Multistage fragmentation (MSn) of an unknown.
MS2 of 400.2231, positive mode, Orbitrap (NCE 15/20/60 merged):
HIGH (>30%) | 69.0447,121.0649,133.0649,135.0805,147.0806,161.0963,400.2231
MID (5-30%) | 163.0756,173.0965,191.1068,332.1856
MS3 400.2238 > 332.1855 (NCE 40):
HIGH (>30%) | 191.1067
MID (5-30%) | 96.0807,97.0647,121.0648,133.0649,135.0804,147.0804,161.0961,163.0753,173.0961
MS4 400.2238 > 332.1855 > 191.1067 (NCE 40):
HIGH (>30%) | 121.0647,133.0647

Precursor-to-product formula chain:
C22H30N3O4+ -(C3H4N2)-> C19H26NO4+ -(C7H11NO2)-> C12H15O2+
Name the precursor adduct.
[M+H]+
State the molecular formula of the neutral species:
C22H29N3O4
Report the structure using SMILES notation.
COc1ccc(C2(C(=O)NC3CC(Cn4ccnc4)CC3O)CCOCC2)cc1
